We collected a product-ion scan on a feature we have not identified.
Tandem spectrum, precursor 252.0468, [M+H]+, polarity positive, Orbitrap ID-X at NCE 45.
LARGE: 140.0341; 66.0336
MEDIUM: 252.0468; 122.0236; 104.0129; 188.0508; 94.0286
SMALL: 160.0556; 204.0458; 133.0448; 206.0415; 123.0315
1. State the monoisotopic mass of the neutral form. 251.0394
2. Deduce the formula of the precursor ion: C12H8F2NO3+
3. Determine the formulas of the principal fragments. 140.0341 C6H6NO3+; 122.0236 C6H4NO2+; 66.0336 C4H4N+
4. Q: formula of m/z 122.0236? C6H4NO2+
5. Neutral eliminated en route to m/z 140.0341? C6H2F2
6. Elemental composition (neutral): C12H7F2NO3
7. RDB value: 9
8. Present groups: carboxylic acid, benzene ring, pyridine, aryl fluoride
9. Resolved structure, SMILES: O=C(O)c1ccnc(Oc2ccc(F)cc2F)c1
10. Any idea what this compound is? 2-(2,4-difluorophenoxy)pyridine-4-carboxylic acid
